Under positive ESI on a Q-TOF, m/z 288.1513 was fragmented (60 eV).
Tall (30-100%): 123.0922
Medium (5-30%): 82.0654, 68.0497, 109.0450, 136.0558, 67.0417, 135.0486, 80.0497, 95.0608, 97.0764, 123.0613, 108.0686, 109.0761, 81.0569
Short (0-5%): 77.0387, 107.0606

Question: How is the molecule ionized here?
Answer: [M+H]+
Question: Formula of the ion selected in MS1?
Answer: C16H19FN3O+
Question: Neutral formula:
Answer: C16H18FN3O
Question: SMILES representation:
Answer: Fc1cccc2c1CN(C(=O)C(C)c1c(C)n[nH]c1C)C2
